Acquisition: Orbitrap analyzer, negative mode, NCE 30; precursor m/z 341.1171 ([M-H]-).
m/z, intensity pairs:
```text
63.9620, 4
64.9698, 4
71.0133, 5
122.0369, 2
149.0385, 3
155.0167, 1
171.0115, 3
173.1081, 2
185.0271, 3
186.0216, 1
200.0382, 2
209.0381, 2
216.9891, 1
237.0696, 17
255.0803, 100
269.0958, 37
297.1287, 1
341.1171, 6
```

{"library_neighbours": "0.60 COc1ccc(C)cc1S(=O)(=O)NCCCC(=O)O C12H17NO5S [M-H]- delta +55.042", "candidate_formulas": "C9H20F5N4O2P (-0.1 ppm), C10H20ClF5N4O (-0.6 ppm), C10H23ClN6O3S (+0.8 ppm), C18H19ClN4O (-1.1 ppm), C15H22N2O5S (-1.7 ppm); 37 CHNOPSFCl formulas within 5 ppm", "formula": "C15H22N2O5S", "smiles": "O=C(O)CCN1CCN(S(=O)(=O)c2cc(C)ccc2OC)CC1"}
